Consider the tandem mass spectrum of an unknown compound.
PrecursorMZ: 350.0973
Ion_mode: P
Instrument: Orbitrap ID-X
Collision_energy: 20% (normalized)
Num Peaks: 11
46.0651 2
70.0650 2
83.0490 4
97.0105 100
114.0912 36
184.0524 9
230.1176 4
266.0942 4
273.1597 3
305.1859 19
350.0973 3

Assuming [M+H]+, what neutral mass results? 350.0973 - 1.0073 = 349.0900 Da.
Note: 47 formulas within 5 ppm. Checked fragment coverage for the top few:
C17H20NO3PS -0.4 ppm, 88%
C9H16FN9OS2 -0.9 ppm, 88%
C18H20ClNO2S -0.9 ppm, 88%
C18H20ClNO2S and C17H20NO3PS explain the fragments about equally well. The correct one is C18H20ClNO2S (-0.9 ppm, RDBE 9).
Peak-by-peak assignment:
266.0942 C14H17ClNO2+, loss of C4H4S
230.1176 C14H16NO2+, loss of C4H5ClS
184.0524 C9H11ClNO+, loss of C9H10OS
114.0912 C6H12NO+, loss of C12H9ClOS
97.0105 C5H5S+, loss of C13H16ClNO2
83.0490 C5H7O+, loss of C13H14ClNOS
Identified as O=C(Cc1ccccc1Cl)N(Cc1cccs1)C1CCOCC1 (molecular formula C18H20ClNO2S).
